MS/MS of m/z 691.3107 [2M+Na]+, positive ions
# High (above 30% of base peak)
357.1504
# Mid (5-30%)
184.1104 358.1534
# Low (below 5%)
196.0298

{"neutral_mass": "334.1605", "formula": "C17H20F2N4O", "precursor_ion": "C34H40F4N8NaO2+", "name": "2-benzyl-N-[1-(2,2-difluoroethyl)-1H-pyrazol-3-yl]pyrrolidine-1-carboxamide", "smiles": "O=C(Nc1ccn(CC(F)F)n1)N1CCCC1Cc1ccccc1", "instrument": "Bruker timsTOF Pro 2", "collision_energy": "20/40/60 eV combined", "ccs": "248.6"}
